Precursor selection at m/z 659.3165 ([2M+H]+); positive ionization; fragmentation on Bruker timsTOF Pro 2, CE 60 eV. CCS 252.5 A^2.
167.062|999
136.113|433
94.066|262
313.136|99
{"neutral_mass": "329.1540", "formula": "C18H20FN3O2", "name": "2-fluoro-5-({[phenyl(propan-2-yl)carbamoyl]methyl}amino)benzamide", "smiles": "CC(C)N(C(=O)CNc1ccc(F)c(C(N)=O)c1)c1ccccc1"}
